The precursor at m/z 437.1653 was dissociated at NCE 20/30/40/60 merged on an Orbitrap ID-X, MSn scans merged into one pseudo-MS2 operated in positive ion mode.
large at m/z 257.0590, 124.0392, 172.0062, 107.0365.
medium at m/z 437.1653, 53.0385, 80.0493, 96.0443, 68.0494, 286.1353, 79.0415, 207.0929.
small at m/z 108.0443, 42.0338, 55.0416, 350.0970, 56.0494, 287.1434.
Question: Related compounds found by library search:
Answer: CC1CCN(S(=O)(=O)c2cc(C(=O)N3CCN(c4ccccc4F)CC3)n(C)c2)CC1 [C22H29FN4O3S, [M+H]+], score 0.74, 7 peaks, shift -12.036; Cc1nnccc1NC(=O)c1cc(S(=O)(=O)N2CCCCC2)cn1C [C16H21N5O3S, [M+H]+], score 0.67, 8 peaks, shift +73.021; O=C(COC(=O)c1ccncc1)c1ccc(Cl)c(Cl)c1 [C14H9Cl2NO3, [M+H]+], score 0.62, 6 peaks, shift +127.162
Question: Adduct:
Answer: [M+H]+
Question: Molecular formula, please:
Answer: C20H25FN4O4S
Question: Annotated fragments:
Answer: 257.0590 C10H13N2O4S+; 172.0062 C6H6NO3S+; 96.0443 C5H6NO+; 80.0493 C5H6N+; 53.0385 C4H5+
Question: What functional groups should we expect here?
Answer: amide, aniline nitrogen, sulfonamide, benzene ring, piperazine, morpholine, aryl fluoride
Question: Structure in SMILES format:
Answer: Cn1cc(S(=O)(=O)N2CCOCC2)cc1C(=O)N1CCN(c2ccc(F)cc2)CC1
Question: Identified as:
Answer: 4-({5-[4-(4-FLUOROPHENYL)PIPERAZINE-1-CARBONYL]-1-METHYL-1H-PYRROL-3-YL}SULFONYL)MORPHOLINE
